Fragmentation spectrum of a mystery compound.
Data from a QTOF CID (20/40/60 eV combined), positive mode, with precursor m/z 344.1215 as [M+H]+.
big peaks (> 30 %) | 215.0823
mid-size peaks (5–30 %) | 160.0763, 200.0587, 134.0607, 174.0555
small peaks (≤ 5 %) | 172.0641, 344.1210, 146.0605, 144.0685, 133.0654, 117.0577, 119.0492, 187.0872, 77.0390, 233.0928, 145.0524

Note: [M+H]+ assumed; M = 344.1215 - 1.0073 = 343.1142 Da.
Mass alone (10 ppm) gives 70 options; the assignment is C18H15F2N3O2, error +2.9 ppm, RDBE 12.
Fragment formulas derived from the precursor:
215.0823 C12H11N2O2+, loss of C6H5F2N
200.0587 C11H8N2O2+, loss of C7H8F2N
144.0685 C9H8N2+, loss of C9H8F2NO2
Substructure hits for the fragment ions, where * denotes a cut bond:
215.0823 *C(=O)c1nc(-c2cccc(OC)c2)[nH]c1C
Matched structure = N-(2,4-difluorophenyl)-2-(3-methoxyphenyl)-5-methyl-1H-imidazole-4-carboxamide, C18H15F2N3O2, COc1cccc(-c2nc(C(=O)Nc3ccc(F)cc3F)c(C)[nH]2)c1
